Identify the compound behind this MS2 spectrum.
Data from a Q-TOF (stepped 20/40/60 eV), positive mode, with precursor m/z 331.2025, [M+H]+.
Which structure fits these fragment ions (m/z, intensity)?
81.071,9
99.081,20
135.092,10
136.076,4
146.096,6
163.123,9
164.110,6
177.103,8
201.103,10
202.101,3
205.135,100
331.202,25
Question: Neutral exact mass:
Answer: 330.1943
Question: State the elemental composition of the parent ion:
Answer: C19H27N2O3+
Question: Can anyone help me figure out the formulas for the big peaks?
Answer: 205.135 C12H17N2O+, 201.103 C12H13N2O+, 135.092 C8H11N2+, 99.081 C6H11O+, 81.071 C6H9+
Question: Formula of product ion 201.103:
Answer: C12H13N2O+
Question: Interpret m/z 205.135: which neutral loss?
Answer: C7H10O2
Question: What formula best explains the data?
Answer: C19H26N2O3
Question: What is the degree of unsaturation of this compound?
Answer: 8
Question: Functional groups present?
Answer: amide; benzene ring
Question: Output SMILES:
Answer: CC(=O)Nc1ccc(C)c2c1CCCN2C(=O)C1CC(C)CCO1
Question: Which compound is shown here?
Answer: N-{8-methyl-1-[(2S,4S)-4-methyloxane-2-carbonyl]-1,2,3,4-tetrahydroquinolin-5-yl}acetamide
